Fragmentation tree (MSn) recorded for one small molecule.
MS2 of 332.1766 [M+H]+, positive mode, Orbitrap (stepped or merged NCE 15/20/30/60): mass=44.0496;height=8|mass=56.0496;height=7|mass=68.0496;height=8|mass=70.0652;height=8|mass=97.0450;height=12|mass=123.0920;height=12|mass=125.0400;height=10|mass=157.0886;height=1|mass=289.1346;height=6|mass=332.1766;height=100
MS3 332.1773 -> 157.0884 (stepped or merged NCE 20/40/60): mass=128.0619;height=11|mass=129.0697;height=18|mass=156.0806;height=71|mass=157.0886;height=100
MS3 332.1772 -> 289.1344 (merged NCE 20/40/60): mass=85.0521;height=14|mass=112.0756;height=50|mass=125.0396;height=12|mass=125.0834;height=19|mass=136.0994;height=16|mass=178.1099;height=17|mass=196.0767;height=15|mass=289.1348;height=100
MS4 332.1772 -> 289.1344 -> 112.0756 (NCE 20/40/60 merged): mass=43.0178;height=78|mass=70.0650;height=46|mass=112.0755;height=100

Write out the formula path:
C18H23FN3O2+ -(C7H12FN2O2)-> C11H11N+
C18H23FN3O2+ -(C2H5N)-> C16H18FN2O2+ -(C10H8FNO)-> C6H10NO+
- From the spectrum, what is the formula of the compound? C18H22FN3O2
- What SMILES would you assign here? c1cc(F)ccc1OCC(=O)N1CCN(C2CCC(C#N)C2)CC1
